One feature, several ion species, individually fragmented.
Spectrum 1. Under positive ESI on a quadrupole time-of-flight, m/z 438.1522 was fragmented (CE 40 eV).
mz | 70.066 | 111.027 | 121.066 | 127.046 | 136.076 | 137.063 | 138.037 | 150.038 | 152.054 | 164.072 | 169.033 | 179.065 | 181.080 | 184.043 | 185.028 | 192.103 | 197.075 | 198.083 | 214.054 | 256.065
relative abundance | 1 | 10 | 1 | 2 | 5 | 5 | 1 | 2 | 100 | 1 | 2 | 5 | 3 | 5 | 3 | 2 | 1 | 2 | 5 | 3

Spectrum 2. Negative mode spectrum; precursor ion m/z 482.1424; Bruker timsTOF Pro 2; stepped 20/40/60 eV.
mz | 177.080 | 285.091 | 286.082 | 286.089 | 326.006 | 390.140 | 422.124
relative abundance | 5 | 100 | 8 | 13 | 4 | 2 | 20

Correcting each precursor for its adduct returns 437.1449 from 438.1522 as [M+H]+; 437.1442 from 482.1424 as [M+HCOO]-.
Question: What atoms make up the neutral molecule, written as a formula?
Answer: C20H27N3O4S2
Question: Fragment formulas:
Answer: from the [M+H]+ precursor, 214.054 C9H12NO3S+, 184.043 C8H10NO2S+, 179.065 C9H11N2S+, 152.054 C8H10NS+, 111.027 C6H7S+
Question: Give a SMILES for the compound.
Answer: c1cc(S(=O)(=O)N(C)C2CCCc3nc(C)sc32)cc(CNC(=O)CC)c1OC
